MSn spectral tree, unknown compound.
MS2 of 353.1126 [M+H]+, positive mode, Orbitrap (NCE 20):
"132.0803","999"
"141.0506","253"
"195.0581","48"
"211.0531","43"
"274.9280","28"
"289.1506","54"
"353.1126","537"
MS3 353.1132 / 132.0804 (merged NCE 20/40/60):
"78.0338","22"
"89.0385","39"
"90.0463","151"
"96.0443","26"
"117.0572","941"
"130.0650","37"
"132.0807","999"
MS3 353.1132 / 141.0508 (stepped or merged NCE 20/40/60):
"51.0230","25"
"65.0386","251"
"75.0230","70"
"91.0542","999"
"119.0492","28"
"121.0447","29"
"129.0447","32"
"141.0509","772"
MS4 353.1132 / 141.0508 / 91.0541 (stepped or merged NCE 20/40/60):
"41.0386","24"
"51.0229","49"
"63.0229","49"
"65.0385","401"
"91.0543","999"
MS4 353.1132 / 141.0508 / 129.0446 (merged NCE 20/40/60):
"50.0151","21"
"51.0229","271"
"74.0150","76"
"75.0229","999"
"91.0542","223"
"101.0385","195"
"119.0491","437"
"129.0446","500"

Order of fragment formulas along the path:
C17H19F2N2O2S+, minus C8H9F2NO2S gives C9H10N+
C17H19F2N2O2S+, minus C9H12N2O2S gives C8H7F2+, minus CF2 gives C7H7+
{"formula": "C17H18F2N2O2S", "name": "1-[4-(difluoromethyl)phenyl]-N-{[1-(pyridin-2-yl)cyclopropyl]methyl}methanesulfonamide", "smiles": "O=S(=O)(Cc1ccc(C(F)F)cc1)NCC1(c2ccccn2)CC1"}
